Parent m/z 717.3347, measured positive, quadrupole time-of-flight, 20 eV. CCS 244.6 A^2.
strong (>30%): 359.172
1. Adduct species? [2M+H]+
2. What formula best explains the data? C18H22N4O4
3. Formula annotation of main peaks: 359.172 C18H23N4O4+
